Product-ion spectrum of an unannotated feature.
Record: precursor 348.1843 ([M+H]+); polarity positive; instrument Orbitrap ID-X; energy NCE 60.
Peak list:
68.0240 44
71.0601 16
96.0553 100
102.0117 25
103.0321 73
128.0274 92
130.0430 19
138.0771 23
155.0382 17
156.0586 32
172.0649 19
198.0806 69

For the [M+H]+ case the neutral comes to 348.1843 - 1.0073 = 347.1770 Da.
Candidates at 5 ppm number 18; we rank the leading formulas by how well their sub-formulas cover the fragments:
C17H25N5OS -2.8 ppm, 100%
C14H23F2N5O3 +0.4 ppm, 78%
C16H27ClFN3O2 -1.6 ppm, 47%
C19H26ClN3O +1.7 ppm, 47%
C11H24F3N5O4 -2.9 ppm, 46%
Best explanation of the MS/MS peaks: C17H25N5OS (-2.8 ppm, RDBE 8).
What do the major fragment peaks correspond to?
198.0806 C7H12N5S+, loss of C10H14O
172.0649 C5H10N5S+, loss of C12H16O
155.0382 C5H7N4S+, loss of C12H19NO
138.0771 C5H8N5+, loss of C12H18OS
It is 4-N-ethyl-6-[2-(4-methylphenoxy)ethylsulfanyl]-2-N-propan-2-yl-1,3,5-triazine-2,4-diamine, C17H25N5OS; SMILES string c1(NCC)nc(NC(C)C)nc(SCCOc2ccc(C)cc2)n1.
